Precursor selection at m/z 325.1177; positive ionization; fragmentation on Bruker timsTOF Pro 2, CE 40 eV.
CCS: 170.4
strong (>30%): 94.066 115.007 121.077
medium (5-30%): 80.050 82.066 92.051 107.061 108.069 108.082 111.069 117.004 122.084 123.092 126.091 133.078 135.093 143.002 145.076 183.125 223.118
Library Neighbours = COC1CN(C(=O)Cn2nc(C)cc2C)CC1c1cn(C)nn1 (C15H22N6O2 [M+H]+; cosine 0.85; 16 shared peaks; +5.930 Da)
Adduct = [M+H]+
Formula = C13H17ClN6O2
Fragments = 126.091 C7H12NO+; 122.084 C7H10N2+; 121.077 C7H9N2+; 115.007 C4H4ClN2+; 108.069 C6H8N2+; 94.066 C6H8N+; 82.066 C5H8N+; 80.050 C5H6N+
Smiles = COC1CN(C(=O)Cn2cc(Cl)cn2)CC1c1cn(C)nn1
